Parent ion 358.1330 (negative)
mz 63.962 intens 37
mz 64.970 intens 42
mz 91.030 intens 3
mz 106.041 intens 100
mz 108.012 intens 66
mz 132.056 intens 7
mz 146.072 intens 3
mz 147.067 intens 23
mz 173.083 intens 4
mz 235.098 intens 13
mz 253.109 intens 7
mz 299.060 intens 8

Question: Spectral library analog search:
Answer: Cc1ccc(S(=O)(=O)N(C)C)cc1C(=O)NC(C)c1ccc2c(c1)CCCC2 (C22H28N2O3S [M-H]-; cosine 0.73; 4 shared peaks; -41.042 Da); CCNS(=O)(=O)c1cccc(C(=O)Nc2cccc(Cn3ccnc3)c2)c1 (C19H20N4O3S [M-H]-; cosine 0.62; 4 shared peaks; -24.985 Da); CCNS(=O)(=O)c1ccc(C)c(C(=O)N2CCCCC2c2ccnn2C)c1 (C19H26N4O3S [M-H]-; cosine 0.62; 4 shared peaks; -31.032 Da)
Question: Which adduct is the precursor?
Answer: [M-H]-
Question: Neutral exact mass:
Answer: 359.1416
Question: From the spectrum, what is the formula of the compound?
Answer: C17H21N5O2S
Question: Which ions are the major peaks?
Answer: 235.098 C14H11N4-; 147.067 C7H7N4-; 108.012 C2H6NO2S-; 64.970 HO2S-; 63.962 O2S-
Question: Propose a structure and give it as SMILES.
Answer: Cc1cc2c(NC(C)c3cccc(S(=O)(=O)N(C)C)c3)nccn2n1
Question: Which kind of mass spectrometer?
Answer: Orbitrap ID-X
Question: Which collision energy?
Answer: NCE 60
